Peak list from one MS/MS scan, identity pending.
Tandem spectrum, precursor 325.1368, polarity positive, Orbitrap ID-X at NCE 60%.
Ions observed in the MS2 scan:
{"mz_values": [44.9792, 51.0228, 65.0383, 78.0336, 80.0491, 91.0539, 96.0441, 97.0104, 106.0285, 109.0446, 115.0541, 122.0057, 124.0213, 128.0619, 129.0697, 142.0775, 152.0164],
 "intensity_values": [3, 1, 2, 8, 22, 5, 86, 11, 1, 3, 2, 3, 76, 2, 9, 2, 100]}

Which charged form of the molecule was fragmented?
[M+H]+
How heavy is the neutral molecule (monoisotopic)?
324.1296
What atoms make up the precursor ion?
C19H21N2OS+
Neutral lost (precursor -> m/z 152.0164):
C12H15N
Diagnostic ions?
91.0539 = benzyl/tropylium
Best-fit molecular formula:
C19H20N2OS
What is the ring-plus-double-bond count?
11
Annotated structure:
CSc1ncccc1C(=O)N1CC2(CC(c3ccccc3)C2)C1
